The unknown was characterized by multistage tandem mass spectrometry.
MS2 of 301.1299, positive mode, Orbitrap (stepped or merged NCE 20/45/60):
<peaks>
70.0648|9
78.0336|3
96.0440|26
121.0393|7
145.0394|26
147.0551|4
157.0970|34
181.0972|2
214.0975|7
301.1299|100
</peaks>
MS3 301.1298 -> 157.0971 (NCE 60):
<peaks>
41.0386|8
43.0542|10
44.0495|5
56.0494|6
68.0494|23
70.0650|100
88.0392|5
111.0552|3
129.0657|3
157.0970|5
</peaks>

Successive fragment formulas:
C15H17N4O3+ -(C8H4N2O)-> C7H13N2O2+
{"adduct": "[M+H]+", "formula": "C15H16N4O3", "smiles": "O=C1OCCN1C1CCN(c2cc(=O)n3ccccc3n2)C1"}
